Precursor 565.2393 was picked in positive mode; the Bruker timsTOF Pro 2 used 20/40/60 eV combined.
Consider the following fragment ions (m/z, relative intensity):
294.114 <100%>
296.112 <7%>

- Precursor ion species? [2M+Na]+
- Candidate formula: C13H21NO3S
